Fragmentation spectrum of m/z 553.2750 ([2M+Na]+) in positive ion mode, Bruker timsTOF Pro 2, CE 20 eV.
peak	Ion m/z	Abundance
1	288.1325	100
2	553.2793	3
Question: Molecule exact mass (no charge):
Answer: 265.1426
Question: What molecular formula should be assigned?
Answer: C13H19N3O3
Question: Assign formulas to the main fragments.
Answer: 288.1325 C13H19N3NaO3+
